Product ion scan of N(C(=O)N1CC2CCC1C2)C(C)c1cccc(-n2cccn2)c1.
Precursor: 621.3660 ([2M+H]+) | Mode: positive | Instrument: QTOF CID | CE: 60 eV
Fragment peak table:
| m/z | rel. int. |
|---|---|
| 79.054 | 2 |
| 81.070 | 14 |
| 98.097 | 100 |
| 141.103 | 11 |
| 171.093 | 24 |
| 214.098 | 5 |
| 311.186 | 7 |
